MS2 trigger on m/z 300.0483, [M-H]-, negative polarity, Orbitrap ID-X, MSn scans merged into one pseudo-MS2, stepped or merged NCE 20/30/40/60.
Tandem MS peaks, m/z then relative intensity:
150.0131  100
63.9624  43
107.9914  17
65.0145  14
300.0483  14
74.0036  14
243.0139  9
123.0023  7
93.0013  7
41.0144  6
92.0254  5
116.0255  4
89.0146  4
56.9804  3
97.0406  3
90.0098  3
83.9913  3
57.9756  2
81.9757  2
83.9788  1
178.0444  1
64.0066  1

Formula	C11H15N3O3S2
Smiles	CCc1nnc(-c2cc(NS(=O)(=O)CC)c(C)s2)o1
Name	N-[5-(5-ETHYL-1,3,4-OXADIAZOL-2-YL)-2-METHYLTHIOPHEN-3-YL]ETHANE-1-SULFONAMIDE
